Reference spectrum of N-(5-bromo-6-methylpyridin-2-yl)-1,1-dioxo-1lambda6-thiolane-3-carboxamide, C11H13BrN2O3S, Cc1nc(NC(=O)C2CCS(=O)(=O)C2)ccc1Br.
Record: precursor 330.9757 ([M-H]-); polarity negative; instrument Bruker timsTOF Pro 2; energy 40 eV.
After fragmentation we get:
63.9627  6 O2S-
78.9192  28 Br-
90.9857  56 C2H3O2S-
119.0191  3 C4H7O2S-
184.9721  100 C6H6BrN2-
264.9994  36 C11H10BrN2O-
267.0118  11
330.9775  2 C11H12BrN2O3S-
Collision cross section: 168.0
